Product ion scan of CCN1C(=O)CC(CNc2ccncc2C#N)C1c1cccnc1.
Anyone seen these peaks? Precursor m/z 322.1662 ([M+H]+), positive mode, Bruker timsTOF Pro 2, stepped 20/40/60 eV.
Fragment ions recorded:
mass/charge  Relative  assignment
77.0381  4  C6H5+
78.0341  8  C5H4N+
80.0496  7  C5H6N+
105.0462  13  C6H5N2+
117.0573  17  C8H7N+
118.0650  26  C8H8N+
120.0571  8  C6H6N3+
130.0646  14  C9H8N+
132.0562  61  C7H6N3+
135.0923  6  C8H11N2+
146.0620  12  C9H8NO+
149.1069  4  C9H13N2+
160.0762  3  C10H10NO+
189.1003  4
191.1168  22  C11H15N2O+
322.1660  100  C18H20N5O+
CCS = 207.6
